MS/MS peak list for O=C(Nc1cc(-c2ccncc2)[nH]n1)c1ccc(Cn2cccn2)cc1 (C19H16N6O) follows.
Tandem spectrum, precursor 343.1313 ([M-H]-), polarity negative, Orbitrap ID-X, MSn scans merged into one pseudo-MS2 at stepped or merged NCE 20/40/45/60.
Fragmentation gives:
|m/z|int|assignment|
|-----|-----|-----|
|41.9984|35|CNO-|
|50.0035|38|C3N-|
|67.0296|85|C3H3N2-|
|102.0349|91|C7H4N-|
|129.0459|51|C8H5N2-|
|158.0594|33|C8H6N4-|
|185.0466|999|C9H5N4O-|
|343.1306|661|C19H15N6O-|
